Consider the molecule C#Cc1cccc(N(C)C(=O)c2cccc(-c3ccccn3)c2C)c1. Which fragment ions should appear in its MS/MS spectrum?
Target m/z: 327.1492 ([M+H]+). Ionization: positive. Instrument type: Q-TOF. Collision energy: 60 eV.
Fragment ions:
peak 101.040 I=4 <C8H5+>, peak 115.055 I=2 <C9H7+>, peak 130.066 I=3 <C9H8N+>, peak 141.071 I=5, peak 153.059 I=3 <C11H7N+>, peak 166.066 I=7 <C12H8N+>, peak 167.074 I=100 <C12H9N+>, peak 196.077 I=7 <C13H10NO+>
Collision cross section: 175.7
